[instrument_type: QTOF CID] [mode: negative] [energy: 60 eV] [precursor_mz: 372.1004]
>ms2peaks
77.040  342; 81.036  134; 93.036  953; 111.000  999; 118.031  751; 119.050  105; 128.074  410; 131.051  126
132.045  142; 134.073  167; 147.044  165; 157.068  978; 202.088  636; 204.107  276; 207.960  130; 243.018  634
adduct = [M-H]-
formula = C20H20ClNO4
fragments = 157.068 C11H9O-; 111.000 C6H4Cl-; 93.036 C6H5O-
smiles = O=C(O)C1CCN(C(=O)c2ccccc2OCc2ccc(Cl)cc2)CC1
name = 1-{2-[(4-chlorophenyl)methoxy]benzoyl}piperidine-4-carboxylic acid
